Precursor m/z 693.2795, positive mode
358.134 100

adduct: [2M+Na]+
neutral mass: 335.1445
formula: C17H19F2N3O2
instrument: Bruker timsTOF Pro 2
collision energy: 40 eV
ccs: 281.1
